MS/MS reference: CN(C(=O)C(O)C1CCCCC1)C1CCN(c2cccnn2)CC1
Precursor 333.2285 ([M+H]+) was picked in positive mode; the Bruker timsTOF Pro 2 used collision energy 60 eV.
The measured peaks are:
81.0447; 17.4 | 95.0857; 3.5 | 107.0604; 3.9 | 108.0558; 100.0 | 120.0554; 3.2 | 134.0719; 17.1 | 162.1032; 7.3
CCS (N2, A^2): 184.4
